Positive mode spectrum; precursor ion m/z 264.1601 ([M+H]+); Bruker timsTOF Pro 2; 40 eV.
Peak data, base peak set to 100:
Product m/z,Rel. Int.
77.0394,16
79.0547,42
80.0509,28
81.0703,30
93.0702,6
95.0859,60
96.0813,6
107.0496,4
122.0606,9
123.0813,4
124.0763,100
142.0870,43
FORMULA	C15H21NO3
SMILES	O=C(O)C1CC2CCC1N2C(=O)CC1=CCCCC1
